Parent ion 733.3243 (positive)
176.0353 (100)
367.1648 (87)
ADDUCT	[2M+H]+
NEUTRAL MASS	366.1580
FORMULA	C21H22N2O4
SMILES	COc1ccc2c(c1)CC(C)N(C(=O)c1ccc3c(c1)OCC(=O)N3)C2C
INSTRUMENT	Bruker timsTOF Pro 2
COLLISION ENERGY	20/40/60 eV combined
CCS	287.1
